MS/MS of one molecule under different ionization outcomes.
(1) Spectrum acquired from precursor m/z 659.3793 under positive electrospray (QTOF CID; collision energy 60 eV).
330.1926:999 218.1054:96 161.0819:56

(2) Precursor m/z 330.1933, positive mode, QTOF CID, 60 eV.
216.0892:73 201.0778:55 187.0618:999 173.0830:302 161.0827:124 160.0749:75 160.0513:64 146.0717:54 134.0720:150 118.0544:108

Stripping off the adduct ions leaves 329.1860 from 659.3793 as [2M+H]+; 329.1860 from 330.1933 as [M+H]+.
1. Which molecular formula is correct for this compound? C17H23N5O2
2. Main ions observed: from the [2M+H]+ precursor, 330.1926 C17H24N5O2+; 218.1054 C10H12N5O+; 161.0819 C8H9N4+
3. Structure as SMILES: CC(C(=O)NCC(=O)Nc1ccc(-n2cncn2)cc1)C(C)(C)C
